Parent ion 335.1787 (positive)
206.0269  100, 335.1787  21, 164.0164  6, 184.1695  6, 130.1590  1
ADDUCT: [M+H]+
NEUTRAL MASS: 334.1715
FORMULA: C18H26N2O2S
SMILES: O=c1sc2ccccc2n1CCC(=O)N(CCCC)CCCC
INSTRUMENT: Orbitrap ID-X
COLLISION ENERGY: 20% (normalized)
